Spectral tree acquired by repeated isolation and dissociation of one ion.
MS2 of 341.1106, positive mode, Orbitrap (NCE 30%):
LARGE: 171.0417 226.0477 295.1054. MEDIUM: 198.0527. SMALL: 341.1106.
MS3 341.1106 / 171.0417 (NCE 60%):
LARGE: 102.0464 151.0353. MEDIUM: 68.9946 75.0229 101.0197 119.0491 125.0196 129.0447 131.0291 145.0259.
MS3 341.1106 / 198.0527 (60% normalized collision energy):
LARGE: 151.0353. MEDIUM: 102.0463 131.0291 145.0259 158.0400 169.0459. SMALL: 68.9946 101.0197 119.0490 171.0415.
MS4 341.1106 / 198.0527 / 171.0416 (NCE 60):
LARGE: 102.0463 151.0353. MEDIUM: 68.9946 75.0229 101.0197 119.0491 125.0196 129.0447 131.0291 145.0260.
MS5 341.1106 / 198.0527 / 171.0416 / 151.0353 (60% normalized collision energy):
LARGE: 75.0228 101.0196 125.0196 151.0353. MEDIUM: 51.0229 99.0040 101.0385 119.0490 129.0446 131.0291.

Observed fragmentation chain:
C16H16F3N2O3+, minus C6H9NO3 gives C10H7F3N+, minus CHN gives C9H6F3+, minus FH gives C9H5F2+
{"adduct": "[M+H]+", "formula": "C16H15F3N2O3", "smiles": "O=C(O)C1CCCN1Cc1coc(-c2ccccc2C(F)(F)F)n1"}
